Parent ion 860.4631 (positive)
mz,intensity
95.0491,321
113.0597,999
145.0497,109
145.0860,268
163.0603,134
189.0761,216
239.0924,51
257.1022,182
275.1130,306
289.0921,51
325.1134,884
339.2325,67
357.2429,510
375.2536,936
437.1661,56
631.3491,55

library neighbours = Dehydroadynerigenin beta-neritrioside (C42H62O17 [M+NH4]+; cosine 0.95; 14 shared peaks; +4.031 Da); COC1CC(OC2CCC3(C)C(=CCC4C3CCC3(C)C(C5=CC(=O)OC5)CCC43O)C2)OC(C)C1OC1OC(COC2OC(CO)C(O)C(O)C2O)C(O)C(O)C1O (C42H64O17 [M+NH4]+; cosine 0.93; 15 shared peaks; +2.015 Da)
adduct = [M+NH4]+
formula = C42H66O17
name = Echujin
smiles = CC12CCC3C(CCC4CC(OC5CC(OC)C(OC6OC(COC7OC(CO)C(O)C(O)C7O)C(O)C(O)C6O)C(C)O5)CCC43C)C1(O)CCC2C1=CC(=O)OC1
main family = Apocynaceae
instrument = Orbitrap ID-X
collision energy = 15% (normalized)
